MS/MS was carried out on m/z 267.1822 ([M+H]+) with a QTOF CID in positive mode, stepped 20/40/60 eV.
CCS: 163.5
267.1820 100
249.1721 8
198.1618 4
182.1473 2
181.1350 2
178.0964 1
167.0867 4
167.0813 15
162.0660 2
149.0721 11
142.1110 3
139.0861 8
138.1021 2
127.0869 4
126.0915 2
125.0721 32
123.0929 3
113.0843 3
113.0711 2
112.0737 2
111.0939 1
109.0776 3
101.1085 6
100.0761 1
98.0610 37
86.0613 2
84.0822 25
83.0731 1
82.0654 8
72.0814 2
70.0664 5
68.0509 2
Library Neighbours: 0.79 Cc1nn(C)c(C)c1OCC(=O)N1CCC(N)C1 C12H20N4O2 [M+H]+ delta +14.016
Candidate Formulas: C13H22N4O2 (+2.4 ppm), C11H27N2O3P (-3.8 ppm), C12H27ClN2O2 (-4.4 ppm), C8H23ClN8 (+5.6 ppm); 6 CHNOPSFCl formulas within 10 ppm
Formula: C13H22N4O2
Fragments: 249.1721 C13H21N4O+; 167.0813 C8H11N2O2+; 149.0721 C8H9N2O+; 139.0861 C7H11N2O+; 125.0721 C6H9N2O+; 98.0610 C5H8NO+; 84.0822 C5H10N+; 82.0654 C5H8N+
Diagnostic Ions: 84.0822 = tetrahydropyridinium (piperidine type)
Smiles: Cc1nn(C)c(C)c1OCC(=O)N1CCCC(N)C1
